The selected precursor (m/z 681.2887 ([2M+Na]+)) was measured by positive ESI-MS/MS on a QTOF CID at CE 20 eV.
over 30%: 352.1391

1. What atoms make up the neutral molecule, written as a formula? C16H19N5O3
2. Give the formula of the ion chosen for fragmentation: C32H38N10NaO6+
3. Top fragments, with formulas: 352.1391 C16H19N5NaO3+
4. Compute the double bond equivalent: 10
